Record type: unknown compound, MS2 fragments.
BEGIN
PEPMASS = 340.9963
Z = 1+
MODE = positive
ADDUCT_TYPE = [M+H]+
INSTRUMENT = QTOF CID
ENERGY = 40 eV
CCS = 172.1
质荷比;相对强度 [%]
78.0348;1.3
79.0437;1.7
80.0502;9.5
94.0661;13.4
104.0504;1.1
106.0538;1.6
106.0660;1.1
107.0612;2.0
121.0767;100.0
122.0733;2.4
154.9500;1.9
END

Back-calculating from [M+H]+, 340.9963 - 1.0073 yields a neutral mass of 339.9890 Da.
The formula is C13H13BrN2O2S (+2.7 ppm, RDBE 8).
Product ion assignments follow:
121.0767 C7H9N2+, loss of C6H5BrO2S
94.0661 C6H8N+, loss of C7H6BrNO2S
80.0502 C5H6N+, loss of C8H8BrNO2S
The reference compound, CC(NS(=O)(=O)c1cccc(Br)c1)c1ccncc1, has the formula C13H13BrN2O2S.
